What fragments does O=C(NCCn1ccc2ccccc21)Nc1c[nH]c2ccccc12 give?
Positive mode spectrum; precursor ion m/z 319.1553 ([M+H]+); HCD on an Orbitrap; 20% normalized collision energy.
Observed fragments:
319.1555(92)
276.1499(3)
202.0976(100)
187.0866(19)
161.1070(59)
160.0992(2)
159.0551(68)
144.0804(8)
135.0548(4)
133.0757(66)
